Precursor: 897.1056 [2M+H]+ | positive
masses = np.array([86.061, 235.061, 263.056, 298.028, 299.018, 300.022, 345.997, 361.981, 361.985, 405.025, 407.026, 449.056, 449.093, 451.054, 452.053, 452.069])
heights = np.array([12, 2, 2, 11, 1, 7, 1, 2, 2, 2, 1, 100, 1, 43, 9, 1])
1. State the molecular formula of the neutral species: C20H17ClN2O6S
2. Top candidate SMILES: O=C(Nc1cc(S(=O)(=O)N2CCOCC2)ccc1Cl)c1cc(=O)c2ccccc2o1
3. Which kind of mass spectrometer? Bruker timsTOF Pro 2
4. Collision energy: 60 eV
5. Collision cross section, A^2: 280.8
